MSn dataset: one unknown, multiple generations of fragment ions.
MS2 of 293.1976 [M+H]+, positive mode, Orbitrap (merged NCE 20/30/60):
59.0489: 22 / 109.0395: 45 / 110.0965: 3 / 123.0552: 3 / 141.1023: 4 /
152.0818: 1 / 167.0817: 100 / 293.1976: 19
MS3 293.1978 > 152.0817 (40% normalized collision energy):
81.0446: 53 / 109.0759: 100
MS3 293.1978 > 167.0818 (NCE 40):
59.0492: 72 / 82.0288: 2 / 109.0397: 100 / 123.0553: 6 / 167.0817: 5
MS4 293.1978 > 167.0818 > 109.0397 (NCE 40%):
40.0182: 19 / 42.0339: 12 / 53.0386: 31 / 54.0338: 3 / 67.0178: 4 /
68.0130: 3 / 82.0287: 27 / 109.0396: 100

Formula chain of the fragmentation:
C15H25N4O2+ -(C8H15NO)-> C7H10N3O+
C15H25N4O2+ -(C7H14N2)-> C8H11N2O2+ -(C3H6O)-> C5H5N2O+
{"formula": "C15H24N4O2", "smiles": "C1CCC2(N)CN(C(=O)c3cnn(CCOC)c3C)CC12"}
